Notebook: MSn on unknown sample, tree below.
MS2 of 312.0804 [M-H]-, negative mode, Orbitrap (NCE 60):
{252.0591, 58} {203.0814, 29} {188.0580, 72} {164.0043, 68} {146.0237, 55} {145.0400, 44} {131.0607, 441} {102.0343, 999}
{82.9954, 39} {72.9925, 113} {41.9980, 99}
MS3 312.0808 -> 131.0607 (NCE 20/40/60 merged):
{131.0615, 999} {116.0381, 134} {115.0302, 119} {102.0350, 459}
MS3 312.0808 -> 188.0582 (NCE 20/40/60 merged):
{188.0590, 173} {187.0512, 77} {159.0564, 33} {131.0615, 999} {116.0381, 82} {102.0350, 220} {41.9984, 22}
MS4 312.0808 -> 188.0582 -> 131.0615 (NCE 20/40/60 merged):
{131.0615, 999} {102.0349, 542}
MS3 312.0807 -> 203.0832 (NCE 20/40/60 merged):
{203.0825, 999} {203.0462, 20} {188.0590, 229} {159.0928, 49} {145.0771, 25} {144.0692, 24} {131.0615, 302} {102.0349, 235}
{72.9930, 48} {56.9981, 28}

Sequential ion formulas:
C16H14N3O2S- -(C8H7NO2S)-> C8H7N2-
C16H14N3O2S- -(C6H6NS)-> C10H8N2O2- -(C2HO2)-> C8H7N2-
formula: C16H15N3O2S
smiles: CN(C)c1ccc(C(=O)Nc2cc(-c3cccs3)no2)cc1
name: 4-(DIMETHYLAMINO)-N-[3-(THIOPHEN-2-YL)-1,2-OXAZOL-5-YL]BENZAMIDE
